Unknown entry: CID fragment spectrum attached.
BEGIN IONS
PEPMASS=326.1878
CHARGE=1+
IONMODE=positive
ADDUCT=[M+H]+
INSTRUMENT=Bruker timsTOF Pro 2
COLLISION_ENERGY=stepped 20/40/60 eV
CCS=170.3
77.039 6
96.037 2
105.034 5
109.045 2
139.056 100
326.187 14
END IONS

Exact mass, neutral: 325.1802
Fragment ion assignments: 139.056 C8H8FO+, 77.039 C6H5+
What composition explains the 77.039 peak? C6H5+
From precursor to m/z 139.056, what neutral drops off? C8H17N3O2
Give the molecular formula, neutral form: C16H24FN3O3
Please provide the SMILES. COc1ccc(CN(CC(N)=O)CC2CN(C)CCO2)cc1F
Any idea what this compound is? 2-{[(3-fluoro-4-methoxyphenyl)methyl][(4-methylmorpholin-2-yl)methyl]amino}acetamide
